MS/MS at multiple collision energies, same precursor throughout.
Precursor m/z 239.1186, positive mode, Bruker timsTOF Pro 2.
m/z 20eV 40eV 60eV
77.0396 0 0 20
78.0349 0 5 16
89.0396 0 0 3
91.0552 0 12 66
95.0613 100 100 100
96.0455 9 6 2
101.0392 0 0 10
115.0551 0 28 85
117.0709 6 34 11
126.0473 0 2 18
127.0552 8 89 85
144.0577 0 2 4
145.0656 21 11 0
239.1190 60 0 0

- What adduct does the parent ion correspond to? [M+H]+
- Which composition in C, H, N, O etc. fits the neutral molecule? C15H14N2O
- Structure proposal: O=C(Nc1ccncc1)C1CC1c1ccccc1
